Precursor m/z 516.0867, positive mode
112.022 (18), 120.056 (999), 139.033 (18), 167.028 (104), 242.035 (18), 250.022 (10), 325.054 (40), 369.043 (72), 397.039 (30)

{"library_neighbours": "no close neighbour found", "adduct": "[M]+", "formula": "C19H18N9O5S2+", "fragments": "369.043 C12H13N6O4S2+; 325.054 C11H13N6O2S2+; 167.028 C7H7N2OS+; 120.056 C6H6N3+", "class": "Beta lactams", "smiles": "C1(=O)C(NC(=O)C(=NOC)c2nsc(N)n2)C2SCC(C[n+]3ccn4ncccc43)=C(C(=O)O)N12", "name": "Cefozopran", "instrument": "Orbitrap ID-X", "collision_energy": "NCE 15%"}
